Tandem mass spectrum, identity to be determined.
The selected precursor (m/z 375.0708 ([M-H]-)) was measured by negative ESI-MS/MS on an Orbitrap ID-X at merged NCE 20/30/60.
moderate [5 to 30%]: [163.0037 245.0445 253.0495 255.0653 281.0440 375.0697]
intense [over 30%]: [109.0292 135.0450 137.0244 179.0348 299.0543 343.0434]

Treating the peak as [M-H]- leaves a neutral of 375.0708 + 1.0073 = 376.0781 Da.
Candidate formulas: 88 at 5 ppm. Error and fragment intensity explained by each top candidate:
C19H17FO5S 0.0 ppm, 100%
C11H13FN6O8 +0.5 ppm, 100%
C12H17N4O8P -0.9 ppm, 100%
C12H17FN6O3S2 -1.8 ppm, 100%
C18H16O9 -3.6 ppm, 100%
Equal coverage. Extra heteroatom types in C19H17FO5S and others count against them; C18H16O9 stands (-3.6 ppm, RDBE 11).
Main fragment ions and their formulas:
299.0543 C16H11O6-, loss of C2H4O3
179.0348 C9H7O4-, loss of C9H8O5
137.0244 C7H5O3-, loss of C11H10O6
135.0450 C8H7O2-, loss of C10H8O7
109.0292 C6H5O2-, loss of C12H10O7
Fragments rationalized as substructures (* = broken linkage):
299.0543 *Cc1c(O)c(*)c(C)c2c1OC(=O)c1c(C)cc(O)c(O)c1O2
137.0244 *Oc1c(*)c(C)cc(O)c1O
The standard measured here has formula C18H16O9 and structure COCc1c(O)c(C(=O)O)c(C)c2c1OC(=O)c1c(C)cc(O)c(O)c1O2.
Predicted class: Depsides and depsidones
